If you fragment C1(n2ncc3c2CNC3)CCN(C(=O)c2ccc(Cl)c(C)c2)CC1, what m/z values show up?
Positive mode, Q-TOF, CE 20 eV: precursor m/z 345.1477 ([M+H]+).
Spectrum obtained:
* 122.072(3%)
* 153.011(53%)
* 176.119(27%)
* 234.069(15%)
* 236.084(24%)
* 316.122(5%)
* 345.149(100%)
Ion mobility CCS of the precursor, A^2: 179.4
